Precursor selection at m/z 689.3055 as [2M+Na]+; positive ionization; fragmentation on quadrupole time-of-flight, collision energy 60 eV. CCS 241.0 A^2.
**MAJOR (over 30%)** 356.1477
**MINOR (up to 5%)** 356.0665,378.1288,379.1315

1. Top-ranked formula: C18H23NO5
